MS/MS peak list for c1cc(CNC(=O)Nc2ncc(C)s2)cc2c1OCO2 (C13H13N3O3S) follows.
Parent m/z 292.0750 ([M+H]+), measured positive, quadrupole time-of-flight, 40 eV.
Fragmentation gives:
│ Ion m/z │ Int. │
│ 77.0389 │ 6 │
│ 79.0551 │ 4 │
│ 105.0332 │ 6 │
│ 115.0330 │ 19 │
│ 135.0445 │ 100 │
